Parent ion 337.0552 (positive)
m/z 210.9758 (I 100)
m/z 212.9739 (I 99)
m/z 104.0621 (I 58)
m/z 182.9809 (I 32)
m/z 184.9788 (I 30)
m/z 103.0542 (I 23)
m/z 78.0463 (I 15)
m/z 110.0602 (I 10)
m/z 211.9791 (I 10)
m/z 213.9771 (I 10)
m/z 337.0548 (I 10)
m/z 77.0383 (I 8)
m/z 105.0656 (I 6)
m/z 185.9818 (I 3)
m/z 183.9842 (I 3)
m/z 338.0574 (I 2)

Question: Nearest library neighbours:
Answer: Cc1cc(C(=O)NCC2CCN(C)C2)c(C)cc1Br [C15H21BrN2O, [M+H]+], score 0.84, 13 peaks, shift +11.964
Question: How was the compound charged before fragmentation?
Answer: [M+H]+
Question: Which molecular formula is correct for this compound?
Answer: C15H17BrN2O2
Question: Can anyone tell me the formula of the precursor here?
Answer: C15H18BrN2O2+
Question: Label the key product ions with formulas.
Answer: 210.9758 C9H8BrO+; 182.9809 C8H8Br+; 110.0602 C6H8NO+; 104.0621 C8H8+; 103.0542 C8H7+
Question: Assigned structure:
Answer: Cc1cc(C(=O)NCc2nc(C)c(C)o2)c(C)cc1Br
Question: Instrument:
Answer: Bruker timsTOF Pro 2
Question: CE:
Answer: 20/40/60 eV combined
Question: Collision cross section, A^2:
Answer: 174.7
